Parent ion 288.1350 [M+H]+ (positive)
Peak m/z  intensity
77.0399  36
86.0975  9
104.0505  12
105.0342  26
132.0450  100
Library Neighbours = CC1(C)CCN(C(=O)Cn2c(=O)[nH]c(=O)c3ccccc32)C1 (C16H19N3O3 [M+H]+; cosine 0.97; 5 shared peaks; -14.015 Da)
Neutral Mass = 287.1270
Candidate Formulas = C15H17N3O3 (+2.5 ppm), C13H22NO4P (-3.2 ppm), C9H18N7O2P (+6.1 ppm), C10H23F2N3S2 (-8.4 ppm); 27 CHNOPSFCl formulas within 10 ppm
Formula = C15H17N3O3
Diagnostic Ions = 77.0399 = phenyl
Rdbe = 9
Groups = amide, benzene ring, pyrrolidine, pyrimidine
Smiles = CC1CCN(C(=O)Cn2c(=O)[nH]c(=O)c3ccccc32)C1
Name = 1-[2-(3-methylpyrrolidin-1-yl)-2-oxoethyl]-1,2,3,4-tetrahydroquinazoline-2,4-dione
Instrument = Bruker timsTOF Pro 2
Collision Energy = 60 eV
Ccs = 165.2
